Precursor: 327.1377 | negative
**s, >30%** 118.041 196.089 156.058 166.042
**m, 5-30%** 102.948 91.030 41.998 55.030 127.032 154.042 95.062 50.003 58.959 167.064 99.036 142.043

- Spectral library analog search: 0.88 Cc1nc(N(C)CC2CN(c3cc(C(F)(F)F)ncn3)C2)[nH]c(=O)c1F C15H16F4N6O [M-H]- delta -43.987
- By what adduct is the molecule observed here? [M-H]-
- Candidate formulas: C16H17FN6O (+0.6 ppm), C9H25N6O3PS (+1.0 ppm), C17H25ClO4 (+2.6 ppm), C15H27ClF2OS (+3.2 ppm); 25 CHNOPSFCl formulas within 5 ppm
- Provide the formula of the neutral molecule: C16H17FN6O
- Which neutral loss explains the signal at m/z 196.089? C7H5N3
- Assigned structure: Cc1nc(N(C)CC2CN(c3ccc(C#N)cn3)C2)[nH]c(=O)c1F
- Instrument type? Orbitrap ID-X
- Energy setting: NCE 60%
